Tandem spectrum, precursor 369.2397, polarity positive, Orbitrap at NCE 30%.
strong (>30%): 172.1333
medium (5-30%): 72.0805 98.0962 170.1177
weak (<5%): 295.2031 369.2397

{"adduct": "[M+H]+", "formula": "C19H32N2O5", "fragments": "295.2031 C16H27N2O3+, 172.1333 C9H18NO2+, 170.1177 C9H16NO2+, 98.0962 C6H12N+, 72.0805 C4H10N+", "class": "Carboxylic acids and derivatives / Amino acids, peptides, and analogues", "smiles": "CCCC(NC(C)C(=O)N1C(C(=O)O)CC2CCCCC21)C(=O)OCC", "name": "Perindopril"}
